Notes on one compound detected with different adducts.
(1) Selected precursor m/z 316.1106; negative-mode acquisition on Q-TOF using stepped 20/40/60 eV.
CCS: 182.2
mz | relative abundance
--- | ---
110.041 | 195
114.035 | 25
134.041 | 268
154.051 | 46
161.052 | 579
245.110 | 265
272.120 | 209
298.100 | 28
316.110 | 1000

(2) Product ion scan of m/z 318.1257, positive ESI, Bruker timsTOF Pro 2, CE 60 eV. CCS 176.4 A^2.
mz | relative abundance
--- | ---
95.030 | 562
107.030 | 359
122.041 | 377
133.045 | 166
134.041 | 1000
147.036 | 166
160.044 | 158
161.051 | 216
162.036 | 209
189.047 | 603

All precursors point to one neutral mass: 317.1179 from 316.1106 as [M-H]-; 317.1184 from 318.1257 as [M+H]+.
Which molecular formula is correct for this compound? C16H16FN3O3. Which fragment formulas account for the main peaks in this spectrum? from the [M-H]- precursor, 272.120 C15H15FN3O-; 161.052 C9H6FN2-; 154.051 C7H8NO3-. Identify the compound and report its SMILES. O=C(NC(CC1CC1)C(=O)O)c1cnn(-c2ccc(F)cc2)c1.
